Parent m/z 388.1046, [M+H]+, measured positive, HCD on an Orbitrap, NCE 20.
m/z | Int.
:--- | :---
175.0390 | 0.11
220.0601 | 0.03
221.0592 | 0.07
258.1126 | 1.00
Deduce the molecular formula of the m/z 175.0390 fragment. C10H7O3+. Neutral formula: C19H18ClN3O4. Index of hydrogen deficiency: 12. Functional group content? amide; methoxy; benzene ring; piperidine; furan; pyrimidine; aryl chloride. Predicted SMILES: COc1cccc2cc(C(=O)N3CCCC(Oc4ncc(Cl)cn4)C3)oc12.
